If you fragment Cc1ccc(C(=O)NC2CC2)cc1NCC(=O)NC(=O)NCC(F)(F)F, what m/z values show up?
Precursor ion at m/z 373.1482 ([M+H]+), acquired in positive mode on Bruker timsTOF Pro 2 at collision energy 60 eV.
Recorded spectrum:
> 77.039 (5%) (C6H5+)
> 91.055 (53%) (C7H7+)
> 104.050 (4%) (C7H6N+)
> 105.058 (2%)
> 106.065 (4%) (C7H8N+)
> 116.050 (4%) (C8H6N+)
> 117.058 (39%)
> 118.066 (100%)
> 120.079 (6%) (C8H10N+)
> 125.033 (3%) (C3H4F3N2+)
> 132.045 (4%) (C8H6NO+)
> 133.053 (2%)
> 133.076 (4%) (C8H9N2+)
> 134.060 (4%) (C8H8NO+)
> 146.061 (7%)
> 147.068 (3%)
> 161.072 (7%)
> 189.067 (3%)
> 217.061 (4%) (C11H9N2O3+)
CCS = 178.9
